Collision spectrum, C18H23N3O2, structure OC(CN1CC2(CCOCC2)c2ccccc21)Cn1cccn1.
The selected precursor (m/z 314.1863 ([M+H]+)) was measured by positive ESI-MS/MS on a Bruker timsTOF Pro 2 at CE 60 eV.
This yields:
peakList = [(81.045, 51, "C4H5N2+"), (125.071, 100, "C6H9N2O+"), (130.066, 79, "C9H8N+"), (143.074, 61, "C10H9N+"), (144.081, 59, "C10H10N+"), (156.081, 44, "C11H10N+"), (168.081, 35, "C12H10N+"), (202.123, 35, "C13H16NO+")]
